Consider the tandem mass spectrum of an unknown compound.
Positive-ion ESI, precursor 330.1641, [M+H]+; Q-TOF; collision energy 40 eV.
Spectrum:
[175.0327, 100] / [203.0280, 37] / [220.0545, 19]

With [M+H]+ as the ion type, we get M = 330.1641 - 1.0073 = 329.1568.
Accurate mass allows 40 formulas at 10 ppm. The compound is C18H23N3OS (+1.9 ppm, 9 rings plus double bonds).
Assign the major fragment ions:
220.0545 C10H10N3OS+, loss of C8H14
203.0280 C10H7N2OS+, loss of C8H17N
175.0327 C9H7N2S+, loss of C9H17NO
Fragment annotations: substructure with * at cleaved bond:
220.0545 *NC(=O)Cc1csc(-c2cccnc2)n1
203.0280 *C(=O)Cc1csc(-c2cccnc2)n1
175.0327 *Cc1csc(-c2cccnc2)n1
The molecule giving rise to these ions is CC1CCC(C)(NC(=O)Cc2csc(-c3cccnc3)n2)CC1 (C18H23N3OS).
